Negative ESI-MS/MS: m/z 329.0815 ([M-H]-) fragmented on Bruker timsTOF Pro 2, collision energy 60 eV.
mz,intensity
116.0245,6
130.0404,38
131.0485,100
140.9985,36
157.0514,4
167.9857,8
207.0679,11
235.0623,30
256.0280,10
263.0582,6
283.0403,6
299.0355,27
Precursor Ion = C16H14ClN4O2-
Formula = C16H15ClN4O2
Smiles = CCOc1c(Cl)cccc1NC(=O)c1cnc2[nH]c(C)nc2c1
Name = N-(3-chloro-2-ethoxyphenyl)-2-methyl-3H-imidazo[4,5-b]pyridine-6-carboxamide
